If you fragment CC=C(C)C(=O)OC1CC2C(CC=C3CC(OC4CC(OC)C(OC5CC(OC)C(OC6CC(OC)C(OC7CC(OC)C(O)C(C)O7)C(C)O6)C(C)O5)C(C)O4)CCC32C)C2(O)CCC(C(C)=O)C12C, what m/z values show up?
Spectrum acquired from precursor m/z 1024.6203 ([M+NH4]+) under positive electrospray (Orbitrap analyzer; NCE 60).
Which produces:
>30% | 97.0645 [C6H9O+] / 95.0489 [C6H7O+] / 69.0332 [C4H5O+]
5-30% | 113.0594 [C6H9O2+] / 79.0539 [C6H7+] / 67.0540 [C5H7+] / 69.0696 [C5H9+] / 85.0645 [C5H9O+] / 157.1009 / 59.0489 [C3H7O+] / 87.0439 [C4H7O2+]
<5% | 111.0437 [C6H7O2+] / 127.0754 [C7H11O2+] / 143.0853 / 65.0385 [C5H5+] / 71.0488 [C4H7O+]
